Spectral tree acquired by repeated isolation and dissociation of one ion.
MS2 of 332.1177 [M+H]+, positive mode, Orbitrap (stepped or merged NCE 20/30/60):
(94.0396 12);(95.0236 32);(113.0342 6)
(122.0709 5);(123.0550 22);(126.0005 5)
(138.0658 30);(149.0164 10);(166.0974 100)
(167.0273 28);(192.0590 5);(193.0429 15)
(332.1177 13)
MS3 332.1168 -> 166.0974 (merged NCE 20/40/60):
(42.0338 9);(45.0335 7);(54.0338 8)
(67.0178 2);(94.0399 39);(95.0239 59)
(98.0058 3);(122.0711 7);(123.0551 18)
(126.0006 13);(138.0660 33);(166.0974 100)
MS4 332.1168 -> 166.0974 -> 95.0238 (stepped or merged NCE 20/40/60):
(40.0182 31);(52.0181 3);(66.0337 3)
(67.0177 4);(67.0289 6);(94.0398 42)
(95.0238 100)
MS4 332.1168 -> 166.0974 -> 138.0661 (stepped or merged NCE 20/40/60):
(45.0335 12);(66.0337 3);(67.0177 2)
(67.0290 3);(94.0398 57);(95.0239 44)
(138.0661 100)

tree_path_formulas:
C15H18N5O2S+ -(C7H6N2OS)-> C8H12N3O+ -(C4H9N)-> C4H3N2O+
C15H18N5O2S+ -(C7H6N2OS)-> C8H12N3O+ -(C2H4)-> C6H8N3O+
1. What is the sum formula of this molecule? C15H17N5O2S
2. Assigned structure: CCn1nccc1C(=O)NCCn1c(C)nc2sccc2c1=O
